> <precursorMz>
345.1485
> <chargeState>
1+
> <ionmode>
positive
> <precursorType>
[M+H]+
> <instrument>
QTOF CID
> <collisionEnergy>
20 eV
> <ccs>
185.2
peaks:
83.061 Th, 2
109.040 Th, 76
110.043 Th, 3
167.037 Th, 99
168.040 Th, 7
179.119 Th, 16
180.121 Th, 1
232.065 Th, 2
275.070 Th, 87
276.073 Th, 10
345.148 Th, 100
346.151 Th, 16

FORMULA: C18H21ClN4O
SMILES: CCC(CC)n1ncc(C(=O)Nc2ccc(Cl)cc2CC#N)c1C
